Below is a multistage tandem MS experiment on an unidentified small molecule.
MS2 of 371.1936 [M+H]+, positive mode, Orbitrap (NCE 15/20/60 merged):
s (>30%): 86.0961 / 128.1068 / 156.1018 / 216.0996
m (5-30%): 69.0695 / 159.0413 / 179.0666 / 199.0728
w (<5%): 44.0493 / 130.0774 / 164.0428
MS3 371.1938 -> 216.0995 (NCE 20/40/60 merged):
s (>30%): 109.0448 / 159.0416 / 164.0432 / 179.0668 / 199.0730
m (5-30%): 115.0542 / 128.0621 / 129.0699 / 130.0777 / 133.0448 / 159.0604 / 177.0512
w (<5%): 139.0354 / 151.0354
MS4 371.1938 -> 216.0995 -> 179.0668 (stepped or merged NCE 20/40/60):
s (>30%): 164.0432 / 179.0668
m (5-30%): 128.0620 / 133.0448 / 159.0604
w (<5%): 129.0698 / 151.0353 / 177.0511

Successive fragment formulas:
C19H26F3N2O2+ -(C8H13NO2)-> C11H13F3N+ -(FH4N)-> C11H9F2+
Q: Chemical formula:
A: C19H25F3N2O2
Q: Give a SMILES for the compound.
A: CCC(C)C(NC(C)=O)C(=O)NC1CC(c2ccc(C(F)(F)F)cc2)C1
